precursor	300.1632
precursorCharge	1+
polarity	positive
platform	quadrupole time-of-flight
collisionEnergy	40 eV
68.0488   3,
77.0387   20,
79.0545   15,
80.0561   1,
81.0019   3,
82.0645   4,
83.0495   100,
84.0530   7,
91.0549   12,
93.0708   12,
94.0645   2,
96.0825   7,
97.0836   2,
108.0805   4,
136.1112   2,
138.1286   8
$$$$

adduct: [M+H]+
precursor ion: C15H26NO3S+
formula: C15H25NO3S
rdbe: 4
groups: amide
smiles: N1(C(=O)C(C)C(C)S(C)(=O)=O)CC(C2CC2)C1C1CC1
